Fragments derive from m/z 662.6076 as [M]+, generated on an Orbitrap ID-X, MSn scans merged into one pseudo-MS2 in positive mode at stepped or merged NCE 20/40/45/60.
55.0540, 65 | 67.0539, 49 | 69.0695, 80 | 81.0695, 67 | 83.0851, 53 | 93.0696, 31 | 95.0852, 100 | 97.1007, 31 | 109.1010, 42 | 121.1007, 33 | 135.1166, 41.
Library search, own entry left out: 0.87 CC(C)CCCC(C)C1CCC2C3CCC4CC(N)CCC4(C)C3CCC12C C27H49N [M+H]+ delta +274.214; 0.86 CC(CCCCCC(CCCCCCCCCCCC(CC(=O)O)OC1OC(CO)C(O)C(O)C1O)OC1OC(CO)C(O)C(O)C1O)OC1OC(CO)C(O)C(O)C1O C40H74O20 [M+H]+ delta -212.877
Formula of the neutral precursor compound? C42H80NO4+
Label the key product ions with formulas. 135.1166 C10H15+, 109.1010 C8H13+, 95.0852 C7H11+, 83.0851 C6H11+, 81.0695 C6H9+, 69.0695 C5H9+, 67.0539 C5H7+, 55.0540 C4H7+
Assigned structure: CCCCCCCCC=CCCCCCCCC(=O)OCC(C[N+](C)(C)C)OC(=O)CCCCCCCC=CCCCCCCCC
Give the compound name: 2,3-di(octadec-9-enoyloxy)propyl-trimethylazanium
